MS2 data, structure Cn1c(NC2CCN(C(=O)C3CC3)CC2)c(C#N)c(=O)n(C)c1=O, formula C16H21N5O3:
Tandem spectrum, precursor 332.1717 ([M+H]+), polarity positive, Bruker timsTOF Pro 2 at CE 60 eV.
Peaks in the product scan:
m/z | Rel. Int.
----- | -----
69.034 | 11
69.045 | 3
82.029 | 24
82.064 | 3
84.081 | 100
107.024 | 5
124.052 | 6
181.073 | 81
CCS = 176.3
